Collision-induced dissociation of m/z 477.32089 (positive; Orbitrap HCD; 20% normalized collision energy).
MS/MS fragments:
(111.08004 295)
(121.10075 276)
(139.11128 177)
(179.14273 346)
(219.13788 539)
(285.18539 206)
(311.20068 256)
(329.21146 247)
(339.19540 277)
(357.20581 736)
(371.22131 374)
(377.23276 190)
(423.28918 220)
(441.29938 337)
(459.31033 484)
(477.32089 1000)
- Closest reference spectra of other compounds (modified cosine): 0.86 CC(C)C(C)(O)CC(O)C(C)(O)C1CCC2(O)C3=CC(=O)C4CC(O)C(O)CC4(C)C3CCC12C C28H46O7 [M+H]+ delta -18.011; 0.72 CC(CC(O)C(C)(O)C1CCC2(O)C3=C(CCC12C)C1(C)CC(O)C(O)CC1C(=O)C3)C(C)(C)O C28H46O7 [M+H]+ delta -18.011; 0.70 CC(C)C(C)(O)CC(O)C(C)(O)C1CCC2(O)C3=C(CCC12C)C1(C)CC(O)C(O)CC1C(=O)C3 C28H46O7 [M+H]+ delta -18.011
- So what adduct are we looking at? [M+H]+
- Neutral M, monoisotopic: 476.3138
- Formula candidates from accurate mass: C28H44O6 (-0.4 ppm), C24H41ClN8 (-1.4 ppm), C23H45ClN4O4 (+1.4 ppm), C24H46ClFN4S (+4.3 ppm), C32H44OS (+4.9 ppm); 34 CHNOPSFCl formulas within 5 ppm
- Predicted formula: C28H44O6
- State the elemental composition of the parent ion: C28H45O6+
- Annotate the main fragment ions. 459.31033 C28H43O5+; 441.29938 C28H41O4+; 371.22131 C23H31O4+; 357.20581 C22H29O4+; 339.19540 C22H27O3+; 219.13788 C14H19O2+; 179.14273 C12H19O+; 111.08004 C7H11O+
- What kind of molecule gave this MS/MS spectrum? Bile acids, alcohols and derivatives
- Suggested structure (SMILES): C=C(CC(O)C(C)(O)C1CCC2(O)C3=CC(=O)C4CC(O)C(O)CC4(C)C3CCC12C)C(C)C
- Compound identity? Ergosta-7,24(28)-dien-6-one, 2,3,14,20,22-pentahydroxy-, (2beta,3beta,5beta,22R)-
- In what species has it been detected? Polyporus umbellatus
